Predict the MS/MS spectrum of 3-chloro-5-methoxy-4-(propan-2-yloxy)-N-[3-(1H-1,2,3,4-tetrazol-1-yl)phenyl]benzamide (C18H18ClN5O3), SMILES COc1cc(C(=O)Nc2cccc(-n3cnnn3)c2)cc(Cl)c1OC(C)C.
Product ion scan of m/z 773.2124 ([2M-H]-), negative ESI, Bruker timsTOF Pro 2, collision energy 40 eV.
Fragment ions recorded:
131.049 -> 34 <C9H7O->
158.036 -> 58
279.069 -> 20
386.102 -> 1000 <C18H17ClN5O3->
CCS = 273.8
